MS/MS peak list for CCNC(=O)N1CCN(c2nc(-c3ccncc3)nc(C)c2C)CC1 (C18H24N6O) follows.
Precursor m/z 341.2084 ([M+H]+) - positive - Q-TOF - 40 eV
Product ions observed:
184.087 38
186.103 46
199.098 65
200.106 55
201.114 44
213.114 39
214.120 23
227.130 441
253.145 60
254.141 50
255.147 41
270.172 999
296.151 103
